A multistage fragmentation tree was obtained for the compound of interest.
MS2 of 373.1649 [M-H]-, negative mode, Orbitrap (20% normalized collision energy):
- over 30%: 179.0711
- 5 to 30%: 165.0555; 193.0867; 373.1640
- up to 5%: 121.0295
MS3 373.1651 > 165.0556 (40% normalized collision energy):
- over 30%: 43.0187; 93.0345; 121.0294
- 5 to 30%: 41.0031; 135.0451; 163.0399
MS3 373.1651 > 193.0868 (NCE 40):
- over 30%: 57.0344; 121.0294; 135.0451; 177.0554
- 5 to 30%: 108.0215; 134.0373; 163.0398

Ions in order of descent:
C21H25O6- -(C12H16O3)-> C9H9O3-
C21H25O6- -(C10H12O3)-> C11H13O3-
formula	C21H26O6
np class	Shikimates and Phenylpropanoids / Diarylheptanoids / Linear diarylheptanoids
name	(5S)-5-hydroxy-1,7-bis(4-hydroxy-3-methoxyphenyl)heptan-3-one
smiles	COc1cc(CCC(=O)CC(O)CCc2ccc(O)c(OC)c2)ccc1O
main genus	Zingiber
